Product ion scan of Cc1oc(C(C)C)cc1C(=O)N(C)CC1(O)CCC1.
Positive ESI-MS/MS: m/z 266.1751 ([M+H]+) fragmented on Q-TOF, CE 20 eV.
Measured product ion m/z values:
ABUNDANT (>30%): 151.0763 [C9H11O2+]; 248.1647 [C15H22NO2+]
LESS ABUNDANT (5-30%): 98.0972 [C6H12N+]; 266.1755 [C15H24NO3+]
Ion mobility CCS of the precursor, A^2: 166.3
